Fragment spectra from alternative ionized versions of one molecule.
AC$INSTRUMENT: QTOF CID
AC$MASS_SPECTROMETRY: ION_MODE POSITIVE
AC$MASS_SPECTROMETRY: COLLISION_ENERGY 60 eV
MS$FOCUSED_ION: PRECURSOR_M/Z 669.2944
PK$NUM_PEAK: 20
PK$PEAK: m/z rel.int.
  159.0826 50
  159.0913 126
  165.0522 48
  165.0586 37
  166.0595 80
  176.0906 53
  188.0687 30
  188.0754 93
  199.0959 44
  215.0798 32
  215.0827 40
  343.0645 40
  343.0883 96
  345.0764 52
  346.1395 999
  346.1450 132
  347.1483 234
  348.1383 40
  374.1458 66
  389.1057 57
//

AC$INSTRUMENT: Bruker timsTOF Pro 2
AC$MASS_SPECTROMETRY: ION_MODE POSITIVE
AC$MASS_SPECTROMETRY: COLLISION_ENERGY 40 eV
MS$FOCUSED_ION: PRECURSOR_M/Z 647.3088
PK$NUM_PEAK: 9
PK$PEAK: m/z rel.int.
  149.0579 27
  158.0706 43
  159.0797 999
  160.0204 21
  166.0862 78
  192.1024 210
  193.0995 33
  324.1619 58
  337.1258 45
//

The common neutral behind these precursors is 323.1526 from 669.2944 as [2M+Na]+; 323.1508 from 647.3088 as [2M+H]+.
Formula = C20H21NO3
Fragments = from the [2M+Na]+ precursor, 346.1395 C20H21NNaO3+, 188.0687 C9H11NNaO2+, 165.0586 C12H7N+
Smiles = c1ccc(OC)cc1CC(=O)NC(C)c1oc2ccccc2c1C
